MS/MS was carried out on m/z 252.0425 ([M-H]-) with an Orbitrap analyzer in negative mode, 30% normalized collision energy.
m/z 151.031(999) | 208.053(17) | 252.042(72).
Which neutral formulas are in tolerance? C7H13Cl2N5O (+0.2 ppm), C10H8FN3O4 (-0.4 ppm), C11H12NO4P (-2.4 ppm), C12H12ClNO3 (-3.1 ppm), C5H11F4N3O2S (-4.1 ppm); 13 CHNOPSFCl formulas within 5 ppm
Chemical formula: C12H12ClNO3
Fragment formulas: 151.031 C9H8Cl-
SMILES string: c1cc(Cl)cc(C2C(C(=O)O)CC(=O)N2C)c1
